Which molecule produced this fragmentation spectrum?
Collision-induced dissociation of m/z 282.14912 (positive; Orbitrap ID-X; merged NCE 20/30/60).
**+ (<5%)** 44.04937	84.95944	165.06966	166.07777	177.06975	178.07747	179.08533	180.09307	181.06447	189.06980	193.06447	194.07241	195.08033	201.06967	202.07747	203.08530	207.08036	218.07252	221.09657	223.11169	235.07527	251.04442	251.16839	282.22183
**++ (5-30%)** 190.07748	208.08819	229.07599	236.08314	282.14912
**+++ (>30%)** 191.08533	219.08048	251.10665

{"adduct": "[M+H]+", "formula": "C18H19NO2", "groups": "phenol, methoxy, tertiary amine, benzene ring", "smiles": "COc1cc2c3c(c1O)-c1ccccc1CC3N(C)CC2", "name": "(-)-Lirinidine", "reported_from": "Liriodendron tulipifera, Annona purpurea, Nelumbo nucifera and 1 more"}
